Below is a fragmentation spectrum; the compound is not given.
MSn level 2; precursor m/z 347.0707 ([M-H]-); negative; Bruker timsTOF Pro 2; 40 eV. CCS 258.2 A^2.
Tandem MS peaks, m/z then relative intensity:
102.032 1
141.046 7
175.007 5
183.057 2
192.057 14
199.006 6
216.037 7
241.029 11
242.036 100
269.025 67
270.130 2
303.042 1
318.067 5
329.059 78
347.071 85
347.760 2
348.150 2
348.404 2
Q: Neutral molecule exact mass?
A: 348.0778
Q: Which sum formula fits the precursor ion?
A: C19H12ClN4O-
Q: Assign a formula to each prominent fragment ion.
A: 329.059 C19H10ClN4-; 269.025 C13H6ClN4O-; 241.029 C12H6ClN4-; 192.057 C12H6N3-
Q: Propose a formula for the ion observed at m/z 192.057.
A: C12H6N3-
Q: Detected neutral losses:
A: H2O (water) to 329.059, C6H6 (benzene) to 269.025
Q: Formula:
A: C19H13ClN4O
Q: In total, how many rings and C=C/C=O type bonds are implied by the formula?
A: 15
Q: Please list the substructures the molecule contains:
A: amide; benzene ring; imidazole; pyrimidine; aryl chloride
Q: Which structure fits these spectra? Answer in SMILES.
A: O=C(Nc1c(-c2ccc(Cl)cc2)nc2ncccn12)c1ccccc1
